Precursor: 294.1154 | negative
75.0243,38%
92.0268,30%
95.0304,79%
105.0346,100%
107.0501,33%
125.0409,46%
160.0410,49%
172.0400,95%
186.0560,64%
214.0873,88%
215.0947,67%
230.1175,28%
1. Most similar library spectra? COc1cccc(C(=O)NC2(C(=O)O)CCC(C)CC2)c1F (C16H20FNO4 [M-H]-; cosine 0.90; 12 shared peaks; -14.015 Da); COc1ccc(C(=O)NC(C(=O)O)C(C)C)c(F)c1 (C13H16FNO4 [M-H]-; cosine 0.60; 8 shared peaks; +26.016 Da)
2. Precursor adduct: [M-H]-
3. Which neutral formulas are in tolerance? C10H22ClN5OS (-2.3 ppm), C15H18FNO4 (+2.3 ppm), C12H18N5O2P (+9.7 ppm), C10H16F3N5O2 (-9.9 ppm); 27 CHNOPSFCl formulas within 10 ppm
4. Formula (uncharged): C15H18FNO4
5. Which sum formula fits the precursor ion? C15H17FNO4-
6. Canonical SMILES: COc1cccc(C(=O)NC2(C(=O)O)CCCCC2)c1F
7. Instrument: Bruker timsTOF Pro 2
8. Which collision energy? 40 eV
9. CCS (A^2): 172.7
